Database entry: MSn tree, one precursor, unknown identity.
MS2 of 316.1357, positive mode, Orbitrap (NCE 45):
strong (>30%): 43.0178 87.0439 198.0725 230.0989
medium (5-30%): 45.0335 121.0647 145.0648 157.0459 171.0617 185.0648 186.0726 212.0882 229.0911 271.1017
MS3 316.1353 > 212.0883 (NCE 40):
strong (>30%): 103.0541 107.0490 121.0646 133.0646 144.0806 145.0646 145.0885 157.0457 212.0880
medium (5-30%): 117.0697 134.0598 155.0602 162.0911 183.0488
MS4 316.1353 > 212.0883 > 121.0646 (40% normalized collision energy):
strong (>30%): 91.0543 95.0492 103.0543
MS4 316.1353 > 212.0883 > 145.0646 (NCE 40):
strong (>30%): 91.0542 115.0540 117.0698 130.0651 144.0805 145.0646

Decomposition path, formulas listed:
C15H20F2NO4+ -(C4H8O3)-> C11H12F2NO+ -(C3H3F2N)-> C8H9O+
C15H20F2NO4+ -(C4H8O3)-> C11H12F2NO+ -(CH3F2N)-> C10H9O+
Precursor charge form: [M+H]+
What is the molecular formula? C15H19F2NO4
Elucidated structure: O=C(O)CCCN1CCOC(c2ccc(OC(F)F)cc2)C1
